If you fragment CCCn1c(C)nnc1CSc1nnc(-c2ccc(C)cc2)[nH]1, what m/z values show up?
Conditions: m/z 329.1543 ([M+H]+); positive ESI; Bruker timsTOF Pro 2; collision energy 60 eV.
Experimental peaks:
79.0554 5
84.0560 41
87.0016 13
91.0551 31
96.0565 52
97.0638 30
98.0717 25
106.0657 8
111.0798 83
116.0505 8
117.0576 13
118.0659 100
121.0762 5
124.0876 71
128.0281 79
133.0764 33
138.1030 15
158.0725 4
160.0874 50
192.0597 51
CCS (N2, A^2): 181.9
